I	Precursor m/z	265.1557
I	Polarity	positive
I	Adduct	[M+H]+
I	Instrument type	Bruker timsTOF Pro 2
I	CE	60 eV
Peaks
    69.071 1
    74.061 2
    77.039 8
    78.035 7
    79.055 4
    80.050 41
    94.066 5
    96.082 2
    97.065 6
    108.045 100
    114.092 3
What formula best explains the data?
C14H20N2O3
Which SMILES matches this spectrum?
C1CN(C(=O)c2[nH]ccc2C)CC2(CCCOC2)O1
What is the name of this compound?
4-(3-methyl-1H-pyrrole-2-carbonyl)-1,8-dioxa-4-azaspiro[5.5]undecane
